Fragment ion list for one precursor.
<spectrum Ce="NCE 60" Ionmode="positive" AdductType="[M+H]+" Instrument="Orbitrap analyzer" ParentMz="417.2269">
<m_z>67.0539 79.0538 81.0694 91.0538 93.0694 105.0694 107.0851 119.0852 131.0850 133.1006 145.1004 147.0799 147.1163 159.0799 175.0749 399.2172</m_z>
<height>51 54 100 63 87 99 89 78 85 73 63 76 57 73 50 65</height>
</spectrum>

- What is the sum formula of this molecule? C24H32O6
- Which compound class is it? Steroids and steroid derivatives
- Best-matching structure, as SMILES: CC12CCC(O)CC1CCC1C2C(=O)C(O)C2(C)C(c3ccc(=O)oc3)CCC12O
